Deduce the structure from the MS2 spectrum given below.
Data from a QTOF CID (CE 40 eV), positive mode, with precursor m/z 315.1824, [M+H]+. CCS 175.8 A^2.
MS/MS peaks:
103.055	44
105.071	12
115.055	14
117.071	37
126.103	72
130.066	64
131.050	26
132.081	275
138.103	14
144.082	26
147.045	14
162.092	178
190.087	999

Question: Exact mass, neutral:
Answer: 314.1743
Question: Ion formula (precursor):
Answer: C17H23N4O2+
Question: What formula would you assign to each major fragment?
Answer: 190.087 C11H12NO2+, 162.092 C10H12NO+, 132.081 C9H10N+
Question: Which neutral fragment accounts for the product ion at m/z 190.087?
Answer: C6H11N3
Question: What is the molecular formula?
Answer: C17H22N4O2
Question: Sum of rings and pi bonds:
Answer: 9
Question: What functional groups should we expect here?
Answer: carboxylic acid; tertiary amine; benzene ring
Question: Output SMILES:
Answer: CC(C)c1nnc(CN2Cc3ccccc3C(C(=O)O)C2)n1C
